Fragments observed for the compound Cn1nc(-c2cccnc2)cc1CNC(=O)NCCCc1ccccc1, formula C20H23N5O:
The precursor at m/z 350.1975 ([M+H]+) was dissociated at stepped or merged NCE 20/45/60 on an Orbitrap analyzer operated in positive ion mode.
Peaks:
Product m/z   rel_int %
-----------------------
   172.0867          13
   173.0946           7
   189.1134           7
   215.0927         100
   350.1966          86
